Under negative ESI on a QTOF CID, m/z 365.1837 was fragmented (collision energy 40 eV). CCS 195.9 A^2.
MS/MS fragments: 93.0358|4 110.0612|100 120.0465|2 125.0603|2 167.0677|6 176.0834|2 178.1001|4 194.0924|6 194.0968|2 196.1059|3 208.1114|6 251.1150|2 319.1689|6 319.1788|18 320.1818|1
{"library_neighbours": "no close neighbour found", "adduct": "[M+HCOO]-", "neutral_mass": "320.1848", "candidate_formulas": "C16H24N4O3 (+2.1 ppm), C15H29ClN2O3 (-3.7 ppm), C16H27ClF2N2 (+7.5 ppm); 18 CHNOPSFCl formulas within 10 ppm", "formula": "C16H24N4O3", "precursor_ion": "C17H25N4O5-", "smiles": "Cn1nc(C2CC(O)C(CNC(=O)C=C3CCC3)C2)n(C)c1=O"}
